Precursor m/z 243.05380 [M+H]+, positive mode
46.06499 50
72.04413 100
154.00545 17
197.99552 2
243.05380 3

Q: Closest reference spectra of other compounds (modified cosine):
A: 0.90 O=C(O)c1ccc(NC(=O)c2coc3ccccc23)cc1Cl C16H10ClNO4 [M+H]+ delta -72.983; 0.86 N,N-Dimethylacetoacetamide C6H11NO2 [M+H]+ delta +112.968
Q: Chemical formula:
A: C10H11ClN2O3
Q: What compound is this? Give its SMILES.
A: CN(C)C(=O)Nc1ccc(C(=O)O)c(Cl)c1
Q: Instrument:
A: Orbitrap ID-X
Q: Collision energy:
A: 30% (normalized)
